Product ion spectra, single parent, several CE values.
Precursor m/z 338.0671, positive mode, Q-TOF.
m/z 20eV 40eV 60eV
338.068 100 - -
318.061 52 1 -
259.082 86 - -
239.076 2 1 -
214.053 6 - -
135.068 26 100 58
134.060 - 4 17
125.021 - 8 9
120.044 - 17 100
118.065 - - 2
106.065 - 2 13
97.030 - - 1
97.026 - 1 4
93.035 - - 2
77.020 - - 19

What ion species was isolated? [M+H]+. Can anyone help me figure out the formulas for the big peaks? 318.061 C13H14F2NO4S+; 259.082 C12H12F3NO2+; 135.068 C8H9NO+; 134.060 C8H8NO+; 106.065 C7H8N+; 77.020 C3H3F2+. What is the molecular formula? C13H14F3NO4S. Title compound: 4,4,4-trifluoro-1-(6-methanesulfonyl-3,4-dihydro-2H-1,4-benzoxazin-4-yl)butan-1-one. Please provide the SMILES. CS(=O)(=O)c1ccc2c(c1)N(C(=O)CCC(F)(F)F)CCO2.
